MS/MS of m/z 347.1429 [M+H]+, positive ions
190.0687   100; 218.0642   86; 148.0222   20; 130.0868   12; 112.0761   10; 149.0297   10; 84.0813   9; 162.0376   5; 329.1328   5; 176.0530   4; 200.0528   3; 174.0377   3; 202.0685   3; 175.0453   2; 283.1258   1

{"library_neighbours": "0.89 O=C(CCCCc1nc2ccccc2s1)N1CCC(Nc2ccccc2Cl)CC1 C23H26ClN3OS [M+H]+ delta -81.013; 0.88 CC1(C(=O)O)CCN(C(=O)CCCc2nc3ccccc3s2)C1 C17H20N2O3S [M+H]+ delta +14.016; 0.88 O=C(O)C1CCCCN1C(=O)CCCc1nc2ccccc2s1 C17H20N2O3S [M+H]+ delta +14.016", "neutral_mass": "346.1351", "candidate_formulas": "C18H22N2O3S (+1.5 ppm), C19H15FN6 (+4.0 ppm), C18H25ClF2S (+6.6 ppm); 78 CHNOPSFCl formulas within 10 ppm", "formula": "C18H22N2O3S", "precursor_ion": "C18H23N2O3S+", "fragments": "218.0642 C12H12NOS+, 190.0687 C11H12NS+, 148.0222 C8H6NS+", "smiles": "CC1(C(=O)O)CCN(C(=O)CCCCc2nc3ccccc3s2)C1", "instrument": "Bruker timsTOF Pro 2", "collision_energy": "40 eV", "ccs": "181.7"}
